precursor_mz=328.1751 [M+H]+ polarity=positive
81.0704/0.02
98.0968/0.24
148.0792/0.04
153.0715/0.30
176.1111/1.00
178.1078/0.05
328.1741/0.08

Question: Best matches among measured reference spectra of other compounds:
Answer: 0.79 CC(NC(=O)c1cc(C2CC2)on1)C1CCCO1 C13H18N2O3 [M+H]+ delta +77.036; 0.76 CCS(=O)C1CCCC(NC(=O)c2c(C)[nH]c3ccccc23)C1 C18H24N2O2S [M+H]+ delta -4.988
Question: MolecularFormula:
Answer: C17H26FNO2S
Question: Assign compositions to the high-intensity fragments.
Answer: 176.1111 C8H18NOS+; 153.0715 C9H10FO+; 98.0968 C6H12N+
Question: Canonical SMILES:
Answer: CCS(=O)C1CCCCC1NC(C)c1ccc(F)c(OC)c1
Question: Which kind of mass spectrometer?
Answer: Bruker timsTOF Pro 2
Question: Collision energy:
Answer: 20 eV
Question: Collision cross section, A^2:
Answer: 172.6
